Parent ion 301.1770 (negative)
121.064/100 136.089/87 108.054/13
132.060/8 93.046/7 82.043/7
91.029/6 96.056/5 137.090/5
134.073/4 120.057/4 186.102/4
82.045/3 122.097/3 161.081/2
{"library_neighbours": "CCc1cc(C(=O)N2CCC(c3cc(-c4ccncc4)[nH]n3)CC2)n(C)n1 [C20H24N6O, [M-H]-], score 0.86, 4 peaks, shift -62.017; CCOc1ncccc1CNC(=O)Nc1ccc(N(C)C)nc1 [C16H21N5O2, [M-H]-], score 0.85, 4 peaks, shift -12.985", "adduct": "[M-H]-", "formula": "C15H22N6O", "fragments": "108.054 C5H6N3-, 93.046 C5H5N2-, 91.029 C5H3N2-", "groups": "methoxy, pyrrolidine, pyrimidine", "smiles": "C(C)c1cc(N2CC(OC)CC2c2nc(C)n[nH]2)nc(C)n1", "name": "4-ethyl-6-[(2S,4R)-4-methoxy-2-(3-methyl-1H-1,2,4-triazol-5-yl)pyrrolidin-1-yl]-2-methylpyrimidine", "instrument": "Bruker timsTOF Pro 2", "collision_energy": "60 eV", "ccs": "179.9"}
